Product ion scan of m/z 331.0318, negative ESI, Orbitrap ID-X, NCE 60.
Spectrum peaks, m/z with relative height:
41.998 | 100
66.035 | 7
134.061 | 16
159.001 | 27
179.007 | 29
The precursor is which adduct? [M+Cl]-. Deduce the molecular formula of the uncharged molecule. C10H11F3N2O5. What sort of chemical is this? Pyrimidine nucleosides / Pyrimidine 2-deoxyribonucleosides. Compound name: Trifluridine. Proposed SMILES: [nH]1c(=O)c(C(F)(F)F)cn(C2CC(O)C(CO)O2)c1=O.
